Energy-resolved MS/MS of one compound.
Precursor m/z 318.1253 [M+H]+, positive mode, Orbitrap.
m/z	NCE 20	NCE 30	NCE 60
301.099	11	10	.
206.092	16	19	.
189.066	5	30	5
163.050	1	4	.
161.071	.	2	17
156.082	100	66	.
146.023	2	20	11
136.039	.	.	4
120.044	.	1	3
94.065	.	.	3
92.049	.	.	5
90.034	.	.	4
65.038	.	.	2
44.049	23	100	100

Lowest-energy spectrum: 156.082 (C8H11FNO+) on top. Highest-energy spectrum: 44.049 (C2H6N+) on top.
Which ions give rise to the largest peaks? 301.099 C16H14FN2O3+, 206.092 C10H12N3O2+, 189.066 C10H9N2O2+, 161.071 C9H9N2O+, 156.082 C8H11FNO+, 146.023 C8H4NO2+, 44.049 C2H6N+. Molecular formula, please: C16H16FN3O3. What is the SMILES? NC(=O)c1cccc(NC(=O)NCCOc2ccc(F)cc2)c1.
